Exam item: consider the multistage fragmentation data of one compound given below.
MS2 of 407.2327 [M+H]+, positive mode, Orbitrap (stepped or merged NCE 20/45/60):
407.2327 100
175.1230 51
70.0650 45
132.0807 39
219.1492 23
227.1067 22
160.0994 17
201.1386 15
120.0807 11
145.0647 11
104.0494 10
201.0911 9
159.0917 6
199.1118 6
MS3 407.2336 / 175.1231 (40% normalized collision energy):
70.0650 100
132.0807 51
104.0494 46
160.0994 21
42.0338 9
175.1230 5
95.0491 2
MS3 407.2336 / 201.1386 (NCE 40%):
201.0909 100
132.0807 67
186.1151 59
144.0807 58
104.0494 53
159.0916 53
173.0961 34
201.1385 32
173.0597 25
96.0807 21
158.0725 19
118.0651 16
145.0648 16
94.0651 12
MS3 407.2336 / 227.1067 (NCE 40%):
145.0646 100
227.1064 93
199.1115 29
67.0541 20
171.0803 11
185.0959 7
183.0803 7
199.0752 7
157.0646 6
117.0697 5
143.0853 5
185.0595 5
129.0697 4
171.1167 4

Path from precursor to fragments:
C25H31N2O3+, minus C14H16O3 gives C11H15N2+
C25H31N2O3+, minus C12H14O3 gives C13H17N2+
C25H31N2O3+, minus C10H16N2O gives C15H15O2+
{"formula": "C25H30N2O3", "smiles": "OC(COc1ccc2oc3c(c2c1)CCCC3)CN1CCN(c2ccccc2)CC1"}
